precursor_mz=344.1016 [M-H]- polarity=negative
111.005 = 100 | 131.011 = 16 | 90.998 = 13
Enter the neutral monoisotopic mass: 345.1089
Which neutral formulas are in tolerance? C18H14F3N3O (-0.1 ppm), C10H16ClN9O3 (+7.0 ppm), C14H20ClF4NO2 (-8.7 ppm), C9H24N5O3PS2 (+8.9 ppm); 76 CHNOPSFCl formulas within 10 ppm
Formula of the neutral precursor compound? C18H14F3N3O
Key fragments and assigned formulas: 131.011 C6H2F3-, 111.005 C6HF2-, 90.998 C6F-
Best-matching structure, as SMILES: Cc1ccc(-n2nc(C)cc2NC(=O)c2c(F)cc(F)cc2F)cc1
Which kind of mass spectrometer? Bruker timsTOF Pro 2
CE: 60 eV
Collision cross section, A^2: 181.0
